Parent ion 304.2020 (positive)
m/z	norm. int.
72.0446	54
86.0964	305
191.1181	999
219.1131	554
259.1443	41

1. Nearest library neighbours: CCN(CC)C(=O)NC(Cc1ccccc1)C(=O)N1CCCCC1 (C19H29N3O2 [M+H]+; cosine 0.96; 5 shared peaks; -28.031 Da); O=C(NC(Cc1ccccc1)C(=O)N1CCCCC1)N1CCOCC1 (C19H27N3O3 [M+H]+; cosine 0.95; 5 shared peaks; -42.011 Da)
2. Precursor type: [M+H]+
3. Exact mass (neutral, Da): 303.1947
4. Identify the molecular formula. C17H25N3O2
5. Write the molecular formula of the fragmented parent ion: C17H26N3O2+
6. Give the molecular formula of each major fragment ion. 259.1443 C15H19N2O2+; 219.1131 C12H15N2O2+; 191.1181 C11H15N2O+; 86.0964 C5H12N+; 72.0446 C3H6NO+
7. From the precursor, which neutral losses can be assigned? C2H7N (dimethylamine or ethylamine) to 259.1443, C5H11N (piperidine) to 219.1131
8. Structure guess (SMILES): CN(C)C(=O)NC(Cc1ccccc1)C(=O)N1CCCCC1
9. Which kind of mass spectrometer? Orbitrap ID-X
10. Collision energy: NCE 20%
